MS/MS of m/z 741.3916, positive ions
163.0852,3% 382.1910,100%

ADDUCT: [2M+Na]+
FORMULA: C20H26FN3O2
SMILES: O=C(NC1CN(C(=O)NC(c2ccccc2F)C2CCCC2)C1)C1CC1
INSTRUMENT: Bruker timsTOF Pro 2
COLLISION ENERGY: stepped 20/40/60 eV
CCS: 264.8
